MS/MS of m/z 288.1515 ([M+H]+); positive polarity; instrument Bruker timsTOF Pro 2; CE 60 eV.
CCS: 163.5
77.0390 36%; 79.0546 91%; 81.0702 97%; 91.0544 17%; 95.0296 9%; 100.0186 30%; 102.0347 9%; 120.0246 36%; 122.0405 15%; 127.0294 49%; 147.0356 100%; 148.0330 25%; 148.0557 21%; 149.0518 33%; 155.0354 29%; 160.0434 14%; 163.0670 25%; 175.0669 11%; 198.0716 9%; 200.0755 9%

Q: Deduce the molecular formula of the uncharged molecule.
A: C16H18FN3O
Q: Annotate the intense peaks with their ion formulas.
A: 149.0518 C8H6FN2+, 147.0356 C8H4FN2+, 127.0294 C8H3N2+, 120.0246 C7H3FN+, 100.0186 C7H2N+, 81.0702 C6H9+, 79.0546 C6H7+, 77.0390 C6H5+
Q: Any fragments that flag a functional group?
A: 77.0390 = phenyl
Q: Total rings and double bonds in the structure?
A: 9
Q: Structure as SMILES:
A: C1CCCC2CC(C(N)=O)N(c3cccc(F)c3C#N)C12
Q: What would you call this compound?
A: 1-(2-cyano-3-fluorophenyl)-octahydro-1H-indole-2-carboxamide
